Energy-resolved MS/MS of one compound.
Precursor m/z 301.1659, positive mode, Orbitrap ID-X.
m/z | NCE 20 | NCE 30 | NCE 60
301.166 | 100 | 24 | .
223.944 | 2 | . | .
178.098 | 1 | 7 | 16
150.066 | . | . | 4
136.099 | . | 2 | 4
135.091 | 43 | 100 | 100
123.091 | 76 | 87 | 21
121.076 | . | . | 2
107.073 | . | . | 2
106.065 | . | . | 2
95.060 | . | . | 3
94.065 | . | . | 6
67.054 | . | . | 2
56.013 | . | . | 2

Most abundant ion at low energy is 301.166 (C16H21N4O2+); at high energy it is 135.091 (C8H11N2+).
The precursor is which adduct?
[M+H]+
Major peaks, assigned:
178.098 C9H12N3O+, 135.091 C8H11N2+, 123.091 C7H11N2+
Formula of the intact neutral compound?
C16H20N4O2
SMILES:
Cn1nc2c(c1CNC(=O)c1noc3c1CCCC3)CCC2
